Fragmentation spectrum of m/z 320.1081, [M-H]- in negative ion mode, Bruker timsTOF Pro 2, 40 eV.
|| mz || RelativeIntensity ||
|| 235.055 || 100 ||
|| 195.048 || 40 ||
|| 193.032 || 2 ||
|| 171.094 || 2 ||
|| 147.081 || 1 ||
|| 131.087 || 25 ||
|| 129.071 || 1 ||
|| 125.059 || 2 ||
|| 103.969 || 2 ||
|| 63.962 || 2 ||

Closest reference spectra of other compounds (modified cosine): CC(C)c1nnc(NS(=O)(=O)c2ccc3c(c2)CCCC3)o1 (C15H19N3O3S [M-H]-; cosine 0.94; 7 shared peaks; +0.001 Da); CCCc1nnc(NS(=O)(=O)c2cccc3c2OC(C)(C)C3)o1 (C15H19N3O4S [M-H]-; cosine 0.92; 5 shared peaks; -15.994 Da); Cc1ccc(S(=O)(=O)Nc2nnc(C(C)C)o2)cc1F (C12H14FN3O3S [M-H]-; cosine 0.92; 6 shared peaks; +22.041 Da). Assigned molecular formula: C15H19N3O3S. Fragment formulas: 195.048 C10H11O2S-, 131.087 C10H11-. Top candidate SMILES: CCCc1nnc(NS(=O)(=O)c2cccc3c2CCCC3)o1.
